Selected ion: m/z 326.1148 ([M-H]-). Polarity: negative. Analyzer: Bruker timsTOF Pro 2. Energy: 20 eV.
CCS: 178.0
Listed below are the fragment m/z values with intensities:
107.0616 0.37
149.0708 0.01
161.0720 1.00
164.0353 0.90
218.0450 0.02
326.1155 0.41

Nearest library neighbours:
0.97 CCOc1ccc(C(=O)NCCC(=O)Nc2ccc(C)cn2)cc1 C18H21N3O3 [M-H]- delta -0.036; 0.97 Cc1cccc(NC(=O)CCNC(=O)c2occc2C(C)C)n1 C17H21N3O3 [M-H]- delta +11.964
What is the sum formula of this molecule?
C17H17N3O4
Interpreted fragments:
164.0353 C8H6NO3-, 161.0720 C9H9N2O-, 107.0616 C6H7N2-
Precursor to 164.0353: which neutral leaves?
C9H10N2O
Can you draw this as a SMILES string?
c12ccc(C(=O)NCCC(=O)Nc3cccc(C)n3)cc1OCO2
